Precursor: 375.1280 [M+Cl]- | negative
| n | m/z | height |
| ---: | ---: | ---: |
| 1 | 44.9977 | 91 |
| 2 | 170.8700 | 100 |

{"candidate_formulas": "C20H21FN2O2 (-0.3 ppm), C14H27Cl2FN4 (-3.2 ppm), C17H22F2N2O3 (-3.7 ppm), C15H30ClO4P (+4.6 ppm); 24 CHNOPSFCl formulas within 5 ppm", "formula": "C20H21FN2O2", "smiles": "Cc1ccc(CN2CC(C(=O)CNc3ccc(F)cc3)CC2=O)cc1", "instrument": "Orbitrap ID-X", "collision_energy": "NCE 20"}
